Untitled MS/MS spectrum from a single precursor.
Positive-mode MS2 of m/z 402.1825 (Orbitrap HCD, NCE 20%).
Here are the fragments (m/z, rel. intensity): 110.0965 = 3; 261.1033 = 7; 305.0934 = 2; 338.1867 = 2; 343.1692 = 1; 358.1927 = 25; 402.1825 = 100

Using [M+H]+, the arithmetic 402.1825 - 1.0073 gives 401.1752 Da for M.
formula_candidates=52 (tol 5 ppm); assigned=C21H24FN3O4; error=+0.3 ppm; rdbe=11
Observed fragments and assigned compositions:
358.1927 C20H25FN3O2+, loss of carbon dioxide (CO2)
261.1033 C14H14FN2O2+, loss of C7H11NO2
110.0965 C7H12N+, loss of C14H13FN2O4
Portions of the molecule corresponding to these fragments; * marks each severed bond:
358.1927 *c1cn(C2CC2)c2c(OC)c(N3CC4CCCNC4C3)c(F)cc2c1=O
110.0965 *CC1CCCNC1C*
Which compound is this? Moxifloxacin, C21H24FN3O4, SMILES COc1c(N2CC3CCCNC3C2)c(F)cc2c(=O)c(C(=O)O)cn(C3CC3)c12.
Can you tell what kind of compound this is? Quinoline carboxylic acids
